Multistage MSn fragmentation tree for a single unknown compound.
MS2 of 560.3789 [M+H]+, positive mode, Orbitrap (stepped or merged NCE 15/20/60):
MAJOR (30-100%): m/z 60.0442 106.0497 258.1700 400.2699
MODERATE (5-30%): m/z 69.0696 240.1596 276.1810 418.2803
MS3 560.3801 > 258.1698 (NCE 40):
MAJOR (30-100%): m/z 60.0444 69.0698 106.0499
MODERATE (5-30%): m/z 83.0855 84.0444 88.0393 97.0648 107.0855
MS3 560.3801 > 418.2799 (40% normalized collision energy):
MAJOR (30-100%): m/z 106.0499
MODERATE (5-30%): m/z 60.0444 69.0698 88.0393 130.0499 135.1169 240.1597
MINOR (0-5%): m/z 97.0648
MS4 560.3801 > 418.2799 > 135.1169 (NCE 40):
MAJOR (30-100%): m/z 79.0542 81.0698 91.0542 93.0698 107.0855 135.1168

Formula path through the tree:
C29H54NO9+ -(C16H30O5)-> C13H24NO4+
C29H54NO9+ -(C8H14O2)-> C21H40NO7+ -(C11H25NO7)-> C10H15+
- Which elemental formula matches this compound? C29H53NO9
- Identify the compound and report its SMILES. CC(C)CCCCC(CC(=O)NC(CO)C(=O)O)OC(=O)CC(CCC(C)C)OC(=O)CC(O)CCC(C)C
